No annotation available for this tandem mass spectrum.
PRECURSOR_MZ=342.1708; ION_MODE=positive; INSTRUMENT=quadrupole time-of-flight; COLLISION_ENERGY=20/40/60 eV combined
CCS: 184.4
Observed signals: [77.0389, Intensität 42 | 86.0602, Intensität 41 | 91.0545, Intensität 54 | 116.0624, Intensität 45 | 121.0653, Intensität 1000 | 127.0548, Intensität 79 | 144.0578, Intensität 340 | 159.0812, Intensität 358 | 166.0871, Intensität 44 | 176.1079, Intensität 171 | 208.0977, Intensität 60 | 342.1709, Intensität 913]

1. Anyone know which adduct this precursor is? [M+H]+
2. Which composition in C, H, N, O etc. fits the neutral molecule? C20H23NO4
3. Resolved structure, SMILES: COc1ccc(CC(=O)N2CC(O)CC2c2cccc(OC)c2)cc1
